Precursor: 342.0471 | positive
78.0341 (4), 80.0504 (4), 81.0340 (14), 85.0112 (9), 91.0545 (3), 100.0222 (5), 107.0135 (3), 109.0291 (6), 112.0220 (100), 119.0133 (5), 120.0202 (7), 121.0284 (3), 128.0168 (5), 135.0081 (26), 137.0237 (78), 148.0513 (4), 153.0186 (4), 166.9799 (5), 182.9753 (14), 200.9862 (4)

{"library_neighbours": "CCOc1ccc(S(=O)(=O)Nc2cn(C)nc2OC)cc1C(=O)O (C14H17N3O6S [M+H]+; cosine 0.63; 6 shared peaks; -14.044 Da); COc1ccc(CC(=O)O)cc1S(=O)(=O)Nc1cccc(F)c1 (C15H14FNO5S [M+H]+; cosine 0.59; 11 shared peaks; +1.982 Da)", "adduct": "[M+H]+", "neutral_mass": "341.0392", "candidate_formulas": "C11H16FNO6S2 (-1.4 ppm), C14H15NO5S2 (+1.9 ppm), C7H16Cl2F2N5O2P (+3.4 ppm), C8H11ClF2N7O2P (+8.7 ppm), C17H9ClFN3O2 (+9.1 ppm); 109 CHNOPSFCl formulas within 10 ppm", "formula": "C14H15NO5S2", "fragments": "182.9753 C7H3O4S+, 137.0237 C7H5O3+, 135.0081 C7H3O3+, 112.0220 C5H6NS+, 85.0112 C4H5S+", "groups": "carboxylic acid; sulfonamide; benzene ring; thiophene", "smiles": "s1cc(C)c(NS(=O)(=O)c2ccc(OCC)c(C(=O)O)c2)c1", "instrument": "Bruker timsTOF Pro 2", "collision_energy": "40 eV", "ccs": "179.5"}
